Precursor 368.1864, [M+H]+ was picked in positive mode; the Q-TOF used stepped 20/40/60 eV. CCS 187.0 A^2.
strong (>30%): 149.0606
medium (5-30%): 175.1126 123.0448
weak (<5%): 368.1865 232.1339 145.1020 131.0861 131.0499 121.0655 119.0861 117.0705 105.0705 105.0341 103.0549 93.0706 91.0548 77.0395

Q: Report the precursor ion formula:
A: C22H26NO4+
Q: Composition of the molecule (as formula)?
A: C22H25NO4
Q: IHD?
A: 11
Q: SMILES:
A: c1(C)ccc(C2(C(=O)NCc3ccc4c(c3)OCCO4)CCOCC2)cc1
